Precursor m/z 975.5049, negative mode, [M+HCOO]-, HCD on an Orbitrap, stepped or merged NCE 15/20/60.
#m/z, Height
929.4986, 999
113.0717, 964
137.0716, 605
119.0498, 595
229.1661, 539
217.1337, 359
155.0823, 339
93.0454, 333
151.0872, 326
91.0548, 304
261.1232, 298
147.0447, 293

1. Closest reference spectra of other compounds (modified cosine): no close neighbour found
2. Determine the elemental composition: C46H66N12O9
3. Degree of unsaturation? 20
4. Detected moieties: carboxylic acid, amide, phenol, primary amine, guanidine, benzene ring, pyrrolidine
5. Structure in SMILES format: CCC(C)C(NC(=O)C(Cc1ccc(O)cc1)NC(=O)C(NC(=O)C(N)CCCN=C(N)N)C(C)C)C(=O)NC(Cc1cnc[nH]1)C(=O)N1CCCC1C(=O)NC(Cc1ccccc1)C(=O)O
6. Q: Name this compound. Angiotensin iii
